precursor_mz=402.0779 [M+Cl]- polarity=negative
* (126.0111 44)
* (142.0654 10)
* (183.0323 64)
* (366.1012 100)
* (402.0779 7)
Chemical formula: C20H18ClN3O2. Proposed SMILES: C(=O)(CCc1ccc2ccccc2n1)NCC(=O)Nc1ccc(Cl)cc1. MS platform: Orbitrap ID-X. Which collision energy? merged NCE 15/20/60.
